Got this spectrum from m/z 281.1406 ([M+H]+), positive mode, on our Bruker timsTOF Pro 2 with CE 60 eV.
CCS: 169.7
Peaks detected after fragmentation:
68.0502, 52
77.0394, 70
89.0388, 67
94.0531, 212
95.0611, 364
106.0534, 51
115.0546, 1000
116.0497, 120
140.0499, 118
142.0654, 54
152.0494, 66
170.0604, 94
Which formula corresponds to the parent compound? C16H16N4O
What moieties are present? aniline nitrogen; benzene ring; pyridine; pyrazole
Which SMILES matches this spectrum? Cc1n[nH]cc1CNc1ccc(Oc2ccccc2)cn1
